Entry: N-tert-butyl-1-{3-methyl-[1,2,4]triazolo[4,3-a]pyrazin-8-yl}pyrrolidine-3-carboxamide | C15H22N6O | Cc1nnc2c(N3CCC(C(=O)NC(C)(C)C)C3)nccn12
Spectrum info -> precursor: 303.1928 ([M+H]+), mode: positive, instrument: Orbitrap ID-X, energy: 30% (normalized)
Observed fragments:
strong (>30%): 247.1302 230.1036 303.1928
medium (5-30%): 229.1196
weak (<5%): 57.0697
